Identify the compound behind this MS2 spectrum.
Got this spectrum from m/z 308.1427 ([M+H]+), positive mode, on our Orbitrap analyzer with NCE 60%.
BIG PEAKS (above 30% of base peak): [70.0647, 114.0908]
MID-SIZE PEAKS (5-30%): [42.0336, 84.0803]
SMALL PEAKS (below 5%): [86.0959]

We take [M+H]+, so the intact neutral weighs 308.1427 - 1.0073 = 307.1354 Da.
Accurate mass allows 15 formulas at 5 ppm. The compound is C15H21N3O2S (-0.1 ppm, 7 rings plus double bonds).
Candidate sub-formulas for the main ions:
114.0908 C6H12NO+, loss of C9H10N2OS
86.0959 C5H12N+, loss of C10H10N2O2S
84.0803 C5H10N+, loss of C10H12N2O2S
70.0647 C4H8N+, loss of C11H14N2O2S
42.0336 C2H4N+, loss of C13H18N2O2S
Each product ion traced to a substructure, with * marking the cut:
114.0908 *CCN1CCOCC1
What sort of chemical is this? Organoheterocyclic compounds / Benzimidazoles
What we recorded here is Fabomotizole, with formula C15H21N3O2S and SMILES CCOc1ccc2nc(SCCN3CCOCC3)[nH]c2c1.
